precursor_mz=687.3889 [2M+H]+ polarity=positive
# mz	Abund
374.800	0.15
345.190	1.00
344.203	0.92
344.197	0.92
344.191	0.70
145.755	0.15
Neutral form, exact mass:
343.1896
What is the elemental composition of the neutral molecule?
C19H25N3O3
MS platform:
Bruker timsTOF Pro 2
Collision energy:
40 eV
CCS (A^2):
266.2
